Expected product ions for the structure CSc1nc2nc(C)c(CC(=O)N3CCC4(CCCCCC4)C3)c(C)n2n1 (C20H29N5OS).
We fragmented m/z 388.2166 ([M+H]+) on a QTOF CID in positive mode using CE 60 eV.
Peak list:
> 81.0709   7% (C6H9+)
> 95.0864   11% (C7H11+)
> 119.0610   5%
> 120.0575   9%
> 152.1445   7% (C10H18N+)
> 160.0754   26%
> 161.0834   95% (C8H9N4+)
> 180.1395   9% (C11H18NO+)
> 188.0703   19% (C9H8N4O+)
> 189.0777   12% (C9H9N4O+)
> 192.0477   4%
> 194.0630   7%
> 207.0710   100% (C9H11N4S+)
> 209.0862   15% (C9H13N4S+)
> 235.0659   42% (C10H11N4OS+)
> 323.2105   4% (C19H25N5+)
> 370.2069   5% (C20H28N5S+)
> 388.2168   7% (C20H30N5OS+)
Ion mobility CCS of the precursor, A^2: 203.3
